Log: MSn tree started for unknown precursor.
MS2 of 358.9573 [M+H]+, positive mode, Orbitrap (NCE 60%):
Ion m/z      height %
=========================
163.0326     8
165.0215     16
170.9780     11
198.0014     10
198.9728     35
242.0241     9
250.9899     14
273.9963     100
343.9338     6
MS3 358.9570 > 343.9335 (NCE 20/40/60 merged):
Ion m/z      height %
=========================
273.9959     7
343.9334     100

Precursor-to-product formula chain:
C14H10Cl3N2OS+ -(CH3)-> C13H7Cl3N2OS+
1. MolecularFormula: C14H9Cl3N2OS
2. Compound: Triclabendazole
3. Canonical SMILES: CSc1nc2cc(Oc3cccc(Cl)c3Cl)c(Cl)cc2[nH]1
